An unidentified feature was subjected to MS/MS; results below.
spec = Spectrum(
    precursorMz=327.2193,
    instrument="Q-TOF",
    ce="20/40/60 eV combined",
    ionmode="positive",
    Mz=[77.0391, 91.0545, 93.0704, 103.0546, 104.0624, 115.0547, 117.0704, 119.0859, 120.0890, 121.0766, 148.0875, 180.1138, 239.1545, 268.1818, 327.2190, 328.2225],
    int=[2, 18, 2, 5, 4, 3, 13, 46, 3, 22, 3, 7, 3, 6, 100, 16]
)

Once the [M+H]+ adduct is accounted for, M = 327.2193 - 1.0073 = 326.2120 Da.
Against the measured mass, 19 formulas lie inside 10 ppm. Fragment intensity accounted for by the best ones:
C16H27FN4O2 +0.7 ppm, 80%
C17H31N2O2P -0.9 ppm, 74%
C19H26N4O +4.2 ppm, 86%
C16H30N4OS -6.2 ppm, 80%
C12H23FN10 +8.9 ppm, 83%
C19H26N4O was retained as the molecular formula: +4.2 ppm, RDBE 9, best fragment agreement.
Formulas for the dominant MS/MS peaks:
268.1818 C17H22N3+, loss of C2H5NO
180.1138 C9H14N3O+, loss of C10H13N
121.0766 C7H9N2+, loss of C12H18N2O
119.0859 C9H11+, loss of C10H16N4O
117.0704 C9H9+, loss of C10H18N4O
103.0546 C8H7+, loss of C11H20N4O
91.0545 C7H7+, loss of C12H20N4O; benzyl/tropylium
Structural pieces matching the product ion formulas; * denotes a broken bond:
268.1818 *C1CN(Cc2ccccc2CC)CC1c1nccn1C
119.0859 *Cc1ccccc1CC
117.0704 *Cc1ccccc1CC
103.0546 *c1ccccc1CC
The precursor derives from N-[(3S,4R)-1-[(2-ethylphenyl)methyl]-4-(1-methyl-1H-imidazol-2-yl)pyrrolidin-3-yl]acetamide (C19H26N4O), SMILES CCc1ccccc1CN1CC(NC(C)=O)C(c2nccn2C)C1.
